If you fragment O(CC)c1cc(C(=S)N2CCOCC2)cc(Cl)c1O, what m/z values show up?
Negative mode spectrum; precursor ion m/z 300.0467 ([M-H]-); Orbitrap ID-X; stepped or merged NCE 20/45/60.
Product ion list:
166.9774 : 4 / 167.9851 : 2 / 271.0072 : 51 / 272.0150 : 12 / 300.0458 : 100
